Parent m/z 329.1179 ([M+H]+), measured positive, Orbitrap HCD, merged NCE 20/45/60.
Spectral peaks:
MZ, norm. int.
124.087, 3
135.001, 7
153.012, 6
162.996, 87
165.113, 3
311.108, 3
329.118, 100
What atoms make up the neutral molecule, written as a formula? C15H16N6OS. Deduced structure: Cn1ccnc1N1CCN(C(=O)c2ccc3nsnc3c2)CC1.
